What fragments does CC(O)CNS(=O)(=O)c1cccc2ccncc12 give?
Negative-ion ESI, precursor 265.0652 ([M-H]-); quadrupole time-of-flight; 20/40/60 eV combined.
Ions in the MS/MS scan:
265.066 -- 1.00 | 128.051 -- 0.76
143.062 -- 0.63 | 144.046 -- 0.61
207.023 -- 0.40 | 192.012 -- 0.09
201.101 -- 0.06 | 157.075 -- 0.03
Ion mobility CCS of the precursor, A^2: 156.6
